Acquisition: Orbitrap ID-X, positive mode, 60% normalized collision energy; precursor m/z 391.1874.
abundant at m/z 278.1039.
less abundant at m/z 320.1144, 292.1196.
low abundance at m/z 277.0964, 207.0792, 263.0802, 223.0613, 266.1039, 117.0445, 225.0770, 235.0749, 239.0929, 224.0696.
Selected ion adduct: [M+H]+
Formula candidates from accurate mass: C21H22N6O2 (-0.8 ppm), C16H23ClN10 (+1.4 ppm), C11H28FN6O6P (+2.4 ppm), C20H35ClOS2 (-4.3 ppm); 58 CHNOPSFCl formulas within 5 ppm
Formula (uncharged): C21H22N6O2
Product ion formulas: 320.1144 C17H14N5O2+, 292.1196 C16H14N5O+, 278.1039 C15H12N5O+
Which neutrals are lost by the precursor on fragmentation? C4H9N (pyrrolidine) to 320.1144
Proposed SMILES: n1nc2c3cc(-c4ccc(OC)cc4)nn3ccn2c1CCC(=O)N1CCCC1
Exam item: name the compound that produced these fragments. 3-[9-(4-METHOXYPHENYL)PYRAZOLO[1,5-A][1,2,4]TRIAZOLO[3,4-C]PYRAZIN-3-YL]-1-(1-PYRROLIDINYL)-1-PROPANONE
